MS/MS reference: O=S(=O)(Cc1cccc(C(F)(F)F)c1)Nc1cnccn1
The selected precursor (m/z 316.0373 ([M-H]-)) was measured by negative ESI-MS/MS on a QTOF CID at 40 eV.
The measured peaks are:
• 92.0257;44 [C4H2N3-]
• 93.0332;100
• 94.0410;25 [C4H4N3-]
• 145.0270;58 [C7H4F3-]
• 156.9944;11
• 189.0164;4
